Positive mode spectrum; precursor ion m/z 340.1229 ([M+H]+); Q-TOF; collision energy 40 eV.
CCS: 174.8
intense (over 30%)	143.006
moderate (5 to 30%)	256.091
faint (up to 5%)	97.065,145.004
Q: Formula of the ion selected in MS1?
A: C16H20ClFN3O2+
Q: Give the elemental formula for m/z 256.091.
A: C13H16ClFNO+
Q: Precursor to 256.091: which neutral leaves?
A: C3H4N2O
Q: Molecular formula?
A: C16H19ClFN3O2
Q: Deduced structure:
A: Cc1noc(C(NCc2ccc(F)c(Cl)c2)C2CCOCC2)n1
